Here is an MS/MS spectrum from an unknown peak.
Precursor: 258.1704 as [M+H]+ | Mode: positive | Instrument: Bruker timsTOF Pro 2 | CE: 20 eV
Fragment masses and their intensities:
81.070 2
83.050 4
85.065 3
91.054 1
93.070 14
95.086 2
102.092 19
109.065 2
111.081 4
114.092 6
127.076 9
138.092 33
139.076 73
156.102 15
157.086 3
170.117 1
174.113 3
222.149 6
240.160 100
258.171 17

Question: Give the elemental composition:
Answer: C13H23NO4
Question: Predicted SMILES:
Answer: CC(C)(C)C(=O)NCC(CC1CCOC1)C(=O)O
